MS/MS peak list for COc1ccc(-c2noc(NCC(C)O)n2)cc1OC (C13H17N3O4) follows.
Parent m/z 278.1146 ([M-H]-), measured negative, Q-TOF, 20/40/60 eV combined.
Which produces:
278.1152 : 100 C13H16N3O4-;
220.0734 : 53 C10H10N3O3-;
147.0200 : 26;
119.0253 : 20;
263.0922 : 19 C12H13N3O4-;
248.0681 : 18 C11H10N3O4-;
204.0401 : 6 C9H6N3O3-;
133.0166 : 5;
148.0410 : 4;
190.0254 : 4;
205.0481 : 4;
105.0223 : 3;
218.0566 : 3 C10H8N3O3-;
162.0433 : 3 C8H6N2O2-;
276.0966 : 2
CCS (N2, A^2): 170.8
